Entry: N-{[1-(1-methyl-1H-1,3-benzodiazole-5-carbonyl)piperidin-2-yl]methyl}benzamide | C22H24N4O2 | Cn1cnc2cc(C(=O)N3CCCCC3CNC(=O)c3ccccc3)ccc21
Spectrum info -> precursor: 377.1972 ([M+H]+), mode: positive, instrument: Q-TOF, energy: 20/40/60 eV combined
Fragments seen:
tall (over 30%)	131.0611; 159.0567; 201.1394
medium (5 to 30%)	256.1464; 377.1989
short (up to 5%)	104.0499; 116.0374; 255.1614
